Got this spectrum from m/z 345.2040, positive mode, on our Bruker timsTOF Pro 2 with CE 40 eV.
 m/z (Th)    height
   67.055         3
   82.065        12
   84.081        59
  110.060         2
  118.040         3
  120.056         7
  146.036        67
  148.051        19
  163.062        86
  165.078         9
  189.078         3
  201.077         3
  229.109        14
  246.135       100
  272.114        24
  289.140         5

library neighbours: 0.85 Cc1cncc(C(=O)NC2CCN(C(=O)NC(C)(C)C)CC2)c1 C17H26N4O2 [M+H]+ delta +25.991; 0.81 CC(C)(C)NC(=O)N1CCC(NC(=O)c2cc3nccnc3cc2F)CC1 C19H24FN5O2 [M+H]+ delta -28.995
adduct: [M+H]+
candidate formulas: C12H27F3N6S (-0.8 ppm), C14H25FN6O3 (-1.4 ppm), C17H24N6O2 (+1.9 ppm); 39 CHNOPSFCl formulas within 10 ppm
formula: C17H24N6O2
fragments: 272.114 C13H14N5O2+, 246.135 C12H16N5O+, 163.062 C7H7N4O+, 146.036 C7H4N3O+, 84.081 C5H10N+
diagnostic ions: 84.081 = tetrahydropyridinium (piperidine type)
smiles: CC(C)(C)NC(=O)N1CCC(NC(=O)c2ccc3nncn3c2)CC1
